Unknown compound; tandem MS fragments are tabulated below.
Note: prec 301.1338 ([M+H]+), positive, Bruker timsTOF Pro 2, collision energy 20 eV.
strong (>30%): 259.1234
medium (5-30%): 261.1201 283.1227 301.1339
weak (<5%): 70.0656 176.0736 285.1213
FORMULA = C12H20N4O3S
SMILES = CCCS(=O)(=O)N1CCC(n2ccc(NC(C)=O)n2)C1
